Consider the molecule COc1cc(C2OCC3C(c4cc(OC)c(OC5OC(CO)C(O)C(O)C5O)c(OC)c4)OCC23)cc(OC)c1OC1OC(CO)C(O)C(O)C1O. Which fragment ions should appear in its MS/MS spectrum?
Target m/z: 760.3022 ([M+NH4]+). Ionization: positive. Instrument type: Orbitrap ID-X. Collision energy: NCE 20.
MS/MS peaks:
167.070 [6.8] = C9H11O3+ / 180.086 [3.8]
205.086 [54.9] = C12H13O3+ / 217.086 [7.6] = C13H13O3+
235.096 [30.3] = C13H15O4+ / 247.096 [5.4] = C14H15O4+
265.107 [100.0] = C14H17O5+ / 330.109 [4.3] = C18H18O6+
371.148 [2.3] = C21H23O6+ / 383.147 [8.3] = C22H23O6+
401.160 [23.7] = C22H25O7+
